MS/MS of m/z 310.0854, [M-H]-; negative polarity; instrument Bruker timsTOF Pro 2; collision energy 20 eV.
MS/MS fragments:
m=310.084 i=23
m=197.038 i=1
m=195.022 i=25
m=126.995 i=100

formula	C15H18ClNO4
fragments	195.022 C10H8ClO2-; 126.995 C6H4ClO-
groups	carboxylic acid; amide; benzene ring; pyrrolidine; aryl chloride
smiles	CCC(Oc1ccccc1Cl)C(=O)N1CCCC1C(=O)O
